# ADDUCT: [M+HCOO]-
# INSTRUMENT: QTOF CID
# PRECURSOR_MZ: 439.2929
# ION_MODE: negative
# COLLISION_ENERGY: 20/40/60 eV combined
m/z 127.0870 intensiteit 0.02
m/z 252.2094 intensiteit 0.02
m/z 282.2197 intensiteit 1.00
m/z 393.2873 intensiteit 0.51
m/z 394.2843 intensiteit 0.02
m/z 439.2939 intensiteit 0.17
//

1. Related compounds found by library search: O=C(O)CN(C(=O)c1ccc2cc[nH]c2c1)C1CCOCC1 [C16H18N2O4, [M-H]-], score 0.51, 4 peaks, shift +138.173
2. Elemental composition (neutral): C21H38N4O3
3. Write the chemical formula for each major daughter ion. 393.2873 C21H37N4O3-, 282.2197 C15H28N3O2-
4. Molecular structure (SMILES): CC(C)C(CN1CCOCC1)NC(=O)C1CCCN(C(=O)NC2CCCC2)C1
